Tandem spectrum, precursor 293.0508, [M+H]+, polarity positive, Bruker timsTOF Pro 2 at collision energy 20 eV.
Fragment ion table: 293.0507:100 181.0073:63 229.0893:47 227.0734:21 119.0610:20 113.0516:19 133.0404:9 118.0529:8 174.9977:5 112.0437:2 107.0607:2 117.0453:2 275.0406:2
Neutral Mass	292.0430
Precursor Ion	C12H10FN4O2S+
Fragments	181.0073 C7H5N2O2S+, 174.9977 C5H4FN2O2S+, 118.0529 C7H6N2+, 113.0516 C5H6FN2+
Formula	C12H9FN4O2S
Rdbe	10
Groups	sulfonamide; pyridine; aryl fluoride
Smiles	c1(NS(=O)(=O)c2c[nH]c3ncccc23)ccc(F)cn1
